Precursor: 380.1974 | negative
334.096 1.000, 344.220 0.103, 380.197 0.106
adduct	[M+Cl]-
neutral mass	345.2277
candidate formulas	C19H30F3NO (+0.1 ppm), C17H27N7O (+0.8 ppm), C14H28FN7O2 (-2.5 ppm), C22H29F2N (+3.5 ppm), C16H31N3O5 (+4.7 ppm); 10 CHNOPSFCl formulas within 5 ppm
formula	C17H27N7O
neutral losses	ClH (hydrogen chloride) to 344.220
smiles	CCCn1nccc1NC(=O)NC1CCCN(c2cc(C)nn2C)C1
instrument	Orbitrap ID-X
collision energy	15% (normalized)
